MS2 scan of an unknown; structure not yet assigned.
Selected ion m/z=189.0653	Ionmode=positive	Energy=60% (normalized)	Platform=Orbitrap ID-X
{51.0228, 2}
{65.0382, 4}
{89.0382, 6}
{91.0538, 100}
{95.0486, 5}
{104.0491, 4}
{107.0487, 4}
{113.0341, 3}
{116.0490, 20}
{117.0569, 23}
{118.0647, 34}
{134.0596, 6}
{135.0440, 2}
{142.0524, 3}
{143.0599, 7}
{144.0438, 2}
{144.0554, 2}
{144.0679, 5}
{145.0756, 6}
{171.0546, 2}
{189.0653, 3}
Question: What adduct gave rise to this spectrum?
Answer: [M+H]+
Question: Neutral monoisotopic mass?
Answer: 188.0586
Question: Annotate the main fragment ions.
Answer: 145.0756 C9H9N2+; 143.0599 C9H7N2+; 89.0382 C7H5+
Question: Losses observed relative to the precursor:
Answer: CO2 (carbon dioxide) to 145.0756; CH2O2 (formic acid (or H2O + CO)) to 143.0599
Question: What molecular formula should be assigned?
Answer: C10H8N2O2
Question: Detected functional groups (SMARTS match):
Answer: carboxylic acid, benzene ring, imidazole
Question: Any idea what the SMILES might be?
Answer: O=C(O)c1ccc(-c2cnc[nH]2)cc1
Question: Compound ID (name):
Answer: 4-(1H-Imidazol-4-yl)benzoic Acid
